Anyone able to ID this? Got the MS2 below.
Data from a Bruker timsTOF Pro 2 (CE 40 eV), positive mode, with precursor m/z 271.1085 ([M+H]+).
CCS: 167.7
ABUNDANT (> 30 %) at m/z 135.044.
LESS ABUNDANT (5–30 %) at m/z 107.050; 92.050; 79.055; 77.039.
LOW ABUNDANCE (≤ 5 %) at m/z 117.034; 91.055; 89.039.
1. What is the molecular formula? C15H14N2O3
2. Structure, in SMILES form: Cc1cccc(C(=O)NCc2cccc(C(=O)O)c2)n1
